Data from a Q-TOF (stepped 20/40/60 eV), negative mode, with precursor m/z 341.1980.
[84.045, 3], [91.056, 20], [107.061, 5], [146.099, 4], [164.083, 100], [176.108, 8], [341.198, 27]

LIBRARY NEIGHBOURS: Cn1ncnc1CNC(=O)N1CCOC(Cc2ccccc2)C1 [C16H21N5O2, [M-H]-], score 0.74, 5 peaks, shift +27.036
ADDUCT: [M-H]-
NEUTRAL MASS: 342.2056
FORMULA: C19H26N4O2
FRAGMENTS: 176.108 C11H14NO-, 164.083 C8H10N3O-, 91.056 C7H7-
SMILES: Cc1[nH]ncc1CCCNC(=O)N1CCOC(Cc2ccccc2)C1
